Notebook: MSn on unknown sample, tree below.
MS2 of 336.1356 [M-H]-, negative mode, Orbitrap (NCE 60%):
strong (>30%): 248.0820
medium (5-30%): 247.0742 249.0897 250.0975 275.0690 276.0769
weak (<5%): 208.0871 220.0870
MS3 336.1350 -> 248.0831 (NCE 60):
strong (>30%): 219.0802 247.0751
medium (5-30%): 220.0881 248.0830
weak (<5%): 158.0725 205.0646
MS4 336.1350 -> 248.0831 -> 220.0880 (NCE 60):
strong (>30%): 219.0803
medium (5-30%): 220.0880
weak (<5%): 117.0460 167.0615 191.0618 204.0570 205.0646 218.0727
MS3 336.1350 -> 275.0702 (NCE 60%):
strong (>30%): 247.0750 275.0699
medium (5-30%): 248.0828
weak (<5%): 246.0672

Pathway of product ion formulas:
C19H18N3O3- -(C4H8O2)-> C15H10N3O- -(CO)-> C14H10N3-
What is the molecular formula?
C19H19N3O3
Any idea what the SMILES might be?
Cc1ccc2c(Nc3ccc(O)cc3)c(C(=O)OC(C)C)cnc2n1
Best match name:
PROPAN-2-YL 4-[(4-HYDROXYPHENYL)AMINO]-7-METHYL-1,8-NAPHTHYRIDINE-3-CARBOXYLATE
